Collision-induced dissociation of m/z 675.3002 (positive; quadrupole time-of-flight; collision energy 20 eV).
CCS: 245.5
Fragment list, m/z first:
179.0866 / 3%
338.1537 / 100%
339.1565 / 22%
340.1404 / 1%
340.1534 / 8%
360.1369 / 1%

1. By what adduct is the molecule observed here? [2M+H]+
2. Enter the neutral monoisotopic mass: 337.1460
3. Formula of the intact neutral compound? C16H23N3O3S
4. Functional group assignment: amide, primary amine, sulfonamide, benzene ring, piperidine
5. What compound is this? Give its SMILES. CNS(=O)(=O)C1CCCN(C(=O)C2(N)Cc3ccccc3C2)C1
